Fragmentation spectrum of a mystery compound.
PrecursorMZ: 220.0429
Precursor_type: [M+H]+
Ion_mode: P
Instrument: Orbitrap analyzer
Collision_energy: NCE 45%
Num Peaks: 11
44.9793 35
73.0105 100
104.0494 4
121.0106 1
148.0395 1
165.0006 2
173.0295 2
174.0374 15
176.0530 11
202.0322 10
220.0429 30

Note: [M+H]+ assumed; M = 220.0429 - 1.0073 = 219.0356 Da.
5 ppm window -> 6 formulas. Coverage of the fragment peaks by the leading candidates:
C11H9NO2S +1.0 ppm, 100%
C6H12F3NS2 -3.2 ppm, 74%
C8H10FNO3S -4.2 ppm, 77%
Result: C11H9NO2S explains the most MS/MS signal at +1.0 ppm, RDBE 8.
Formulas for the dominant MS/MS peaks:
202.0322 C11H8NOS+, loss of water (H2O)
176.0530 C10H10NS+, loss of carbon dioxide (CO2)
174.0374 C10H8NS+, loss of formic acid (or H2O + CO) (CH2O2)
Interpreted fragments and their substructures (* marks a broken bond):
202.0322 *C(=O)c1cccc(-c2ncc(C)s2)c1
176.0530 *c1cccc(-c2ncc(C)s2)c1
174.0374 *c1cccc(-c2ncc(C)s2)c1
Pretty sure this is Cc1cnc(-c2cccc(C(=O)O)c2)s1 - formula checks out as C11H9NO2S.
